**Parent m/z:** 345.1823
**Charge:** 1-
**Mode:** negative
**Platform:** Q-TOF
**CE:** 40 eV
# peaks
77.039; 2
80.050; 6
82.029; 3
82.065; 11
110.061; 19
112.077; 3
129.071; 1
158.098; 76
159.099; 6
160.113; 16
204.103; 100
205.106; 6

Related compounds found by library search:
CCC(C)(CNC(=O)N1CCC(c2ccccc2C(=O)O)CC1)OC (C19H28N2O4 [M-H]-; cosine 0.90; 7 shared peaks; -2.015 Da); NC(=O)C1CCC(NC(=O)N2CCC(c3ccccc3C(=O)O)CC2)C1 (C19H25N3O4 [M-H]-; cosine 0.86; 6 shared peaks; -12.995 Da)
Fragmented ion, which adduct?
[M-H]-
Predicted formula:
C19H26N2O4
Fragmentation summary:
204.103 C12H14NO2-; 158.098 C11H12N-; 110.061 C6H8NO-
Double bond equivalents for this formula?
8
Which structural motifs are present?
carboxylic acid; urea; benzene ring; piperidine
In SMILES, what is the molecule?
O=C(O)c1ccccc1C1CCN(C(=O)NCCC2CCOC2)CC1
